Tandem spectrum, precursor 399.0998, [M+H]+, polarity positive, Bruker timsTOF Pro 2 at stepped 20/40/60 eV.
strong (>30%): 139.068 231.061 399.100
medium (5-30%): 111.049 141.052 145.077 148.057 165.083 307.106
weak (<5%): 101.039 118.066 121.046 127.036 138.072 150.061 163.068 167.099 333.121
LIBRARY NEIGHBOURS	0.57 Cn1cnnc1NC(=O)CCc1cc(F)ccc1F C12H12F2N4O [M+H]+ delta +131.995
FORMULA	C18H17F3N2O3S
FRAGMENTS	307.106 C16H14F3N2O+
GROUPS	amide, aniline nitrogen, sulfonamide, benzene ring, aryl fluoride
SMILES	O=C(CCc1c(F)cccc1F)Nc1cc(N2CCCS2(=O)=O)ccc1F
